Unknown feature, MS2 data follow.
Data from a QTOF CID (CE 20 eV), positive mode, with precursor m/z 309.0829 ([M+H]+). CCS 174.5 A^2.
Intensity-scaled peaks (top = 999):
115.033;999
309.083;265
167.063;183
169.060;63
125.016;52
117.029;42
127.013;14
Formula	C15H17ClN2OS
Rdbe	8
Groups	amide; benzene ring; thiazole; aryl chloride
Smiles	Cc1csc(NC(=O)C(c2ccc(Cl)cc2)C(C)C)n1
